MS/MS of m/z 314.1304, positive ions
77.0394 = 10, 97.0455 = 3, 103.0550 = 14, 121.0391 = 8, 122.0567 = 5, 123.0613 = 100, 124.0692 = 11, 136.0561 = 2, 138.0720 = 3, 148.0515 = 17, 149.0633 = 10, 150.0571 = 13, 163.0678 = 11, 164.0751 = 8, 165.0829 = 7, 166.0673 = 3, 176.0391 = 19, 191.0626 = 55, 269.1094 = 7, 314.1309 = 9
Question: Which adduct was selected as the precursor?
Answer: [M+H]+
Question: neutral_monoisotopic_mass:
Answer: 313.1227
Question: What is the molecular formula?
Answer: C17H16FN3O2
Question: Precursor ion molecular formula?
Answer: C17H17FN3O2+
Question: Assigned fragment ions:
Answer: 191.0626 C10H8FN2O+; 176.0391 C9H5FN2O+; 123.0613 C8H8F+
Question: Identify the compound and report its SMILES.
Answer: Cc1cc(F)ccc1Cc1noc(-c2noc3c2CCCC3)n1
Question: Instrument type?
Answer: Bruker timsTOF Pro 2
Question: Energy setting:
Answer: 20/40/60 eV combined
Question: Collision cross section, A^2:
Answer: 174.1
